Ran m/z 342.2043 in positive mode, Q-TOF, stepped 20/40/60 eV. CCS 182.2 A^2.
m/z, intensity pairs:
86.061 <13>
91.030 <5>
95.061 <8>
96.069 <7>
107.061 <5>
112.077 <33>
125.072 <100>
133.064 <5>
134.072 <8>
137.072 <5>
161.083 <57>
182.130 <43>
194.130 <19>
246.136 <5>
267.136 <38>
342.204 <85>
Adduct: [M+H]+
Fragments: 267.136 C14H15N6+; 194.130 C10H16N3O+; 182.130 C9H16N3O+; 161.083 C8H9N4+; 134.072 C7H8N3+; 125.072 C6H9N2O+; 112.077 C6H10NO+; 86.061 C4H8NO+
Formula: C17H23N7O
Rdbe: 10
Smiles: c1(NCC2OCCN(C)C2c2ccnn2C)nnc(C)c(C)c1C#N
